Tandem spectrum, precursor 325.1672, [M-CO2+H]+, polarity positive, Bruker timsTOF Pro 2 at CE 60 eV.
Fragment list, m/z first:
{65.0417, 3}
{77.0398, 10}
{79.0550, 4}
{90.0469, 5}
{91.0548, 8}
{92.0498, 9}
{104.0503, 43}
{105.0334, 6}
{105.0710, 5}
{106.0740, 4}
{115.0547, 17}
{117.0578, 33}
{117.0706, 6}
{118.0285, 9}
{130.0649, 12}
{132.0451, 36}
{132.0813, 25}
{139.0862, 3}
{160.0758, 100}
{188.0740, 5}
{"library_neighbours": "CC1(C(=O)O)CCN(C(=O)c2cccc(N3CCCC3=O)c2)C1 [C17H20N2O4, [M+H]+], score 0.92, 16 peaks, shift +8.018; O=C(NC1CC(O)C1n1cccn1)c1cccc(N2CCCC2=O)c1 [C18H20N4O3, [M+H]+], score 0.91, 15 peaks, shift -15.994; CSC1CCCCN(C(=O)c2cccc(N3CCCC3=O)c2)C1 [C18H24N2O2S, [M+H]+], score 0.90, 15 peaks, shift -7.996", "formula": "C19H20N4O4", "fragments": "160.0758 C10H10NO+; 139.0862 C7H11N2O+; 132.0813 C9H10N+; 130.0649 C9H8N+; 117.0578 C8H7N+; 92.0498 C6H6N+; 77.0398 C6H5+", "smiles": "Cc1nnc(C2COCCN2C(=O)C(C)n2ccc3ccccc3c2=O)o1"}
